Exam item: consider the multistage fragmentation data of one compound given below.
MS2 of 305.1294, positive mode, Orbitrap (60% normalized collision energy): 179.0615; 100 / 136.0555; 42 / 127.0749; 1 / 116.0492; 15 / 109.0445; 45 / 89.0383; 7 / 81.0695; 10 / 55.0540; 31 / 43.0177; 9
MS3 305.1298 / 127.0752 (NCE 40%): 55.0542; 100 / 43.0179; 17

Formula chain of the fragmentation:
C16H18FN2O3+, minus C9H7FN2O gives C7H11O2+
What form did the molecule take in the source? [M+H]+
Provide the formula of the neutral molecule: C16H17FN2O3
Proposed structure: CC1CC(C(=O)Nc2nc(-c3ccccc3F)co2)CCO1
